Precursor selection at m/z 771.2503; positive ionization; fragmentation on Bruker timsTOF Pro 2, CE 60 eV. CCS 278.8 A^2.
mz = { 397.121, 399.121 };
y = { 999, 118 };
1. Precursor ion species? [2M+Na]+
2. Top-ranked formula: C19H22N2O4S
